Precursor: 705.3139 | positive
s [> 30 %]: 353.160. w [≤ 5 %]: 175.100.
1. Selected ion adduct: [2M+H]+
2. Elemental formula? C19H20N4O3
3. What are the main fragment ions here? 353.160 C19H21N4O3+
4. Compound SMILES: COc1ccc(OC)c(CC(=O)Nc2cccc(-c3nncn3C)c2)c1
5. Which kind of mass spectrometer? Bruker timsTOF Pro 2
6. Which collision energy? 40 eV
7. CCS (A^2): 254.9
